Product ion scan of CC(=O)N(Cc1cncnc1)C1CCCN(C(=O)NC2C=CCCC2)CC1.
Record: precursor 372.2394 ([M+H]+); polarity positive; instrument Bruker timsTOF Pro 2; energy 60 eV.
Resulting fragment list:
93.0454 : 100 = C5H5N2+ / 98.0972 : 52 = C6H12N+ / 205.1090 : 46 = C10H13N4O+ / 162.1029 : 41 = C9H12N3+ / 81.0707 : 32 = C6H9+ / 79.0549 : 26 = C6H7+ / 95.0613 : 25 = C5H7N2+ / 188.0820 : 20 = C10H10N3O+ / 120.0563 : 17 = C6H6N3+ / 121.0647 : 11 = C8H9O+ / 96.0814 : 7 = C6H10N+ / 134.0714 : 6 = C7H8N3+ / 86.0608 : 6 = C4H8NO+ / 178.0988 : 6 = C9H12N3O+ / 110.0719 : 5 = C5H8N3+ / 152.0817 : 4 = C7H10N3O+
Collision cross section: 193.4
